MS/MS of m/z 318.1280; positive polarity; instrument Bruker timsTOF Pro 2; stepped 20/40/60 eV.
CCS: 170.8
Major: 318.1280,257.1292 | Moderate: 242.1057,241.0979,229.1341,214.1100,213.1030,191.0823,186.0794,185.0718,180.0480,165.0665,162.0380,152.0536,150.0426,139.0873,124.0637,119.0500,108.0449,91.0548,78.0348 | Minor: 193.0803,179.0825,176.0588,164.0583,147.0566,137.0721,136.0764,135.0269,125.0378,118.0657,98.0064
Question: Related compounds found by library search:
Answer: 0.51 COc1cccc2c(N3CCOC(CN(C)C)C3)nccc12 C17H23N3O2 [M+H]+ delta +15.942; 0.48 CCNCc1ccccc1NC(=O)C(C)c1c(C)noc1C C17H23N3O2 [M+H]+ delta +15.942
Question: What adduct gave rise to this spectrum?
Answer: [M+H]+
Question: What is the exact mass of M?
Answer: 317.1198
Question: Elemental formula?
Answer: C16H19N3O2S
Question: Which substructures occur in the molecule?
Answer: amide, methoxy, pyridine, thiazole
Question: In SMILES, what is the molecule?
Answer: COc1cccnc1N(C)C(=O)c1scnc1C1CCCC1
Question: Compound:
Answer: 4-cyclopentyl-N-(3-methoxypyridin-2-yl)-N-methyl-1,3-thiazole-5-carboxamide
